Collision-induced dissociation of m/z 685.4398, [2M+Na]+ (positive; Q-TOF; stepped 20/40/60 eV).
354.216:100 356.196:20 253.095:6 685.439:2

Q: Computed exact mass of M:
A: 331.2260
Q: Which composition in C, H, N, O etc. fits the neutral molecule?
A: C19H29N3O2
Q: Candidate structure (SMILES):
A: CCC(C)c1nc(C)c(CC(=O)N2CCC3CCC(O)C32)c(C)n1
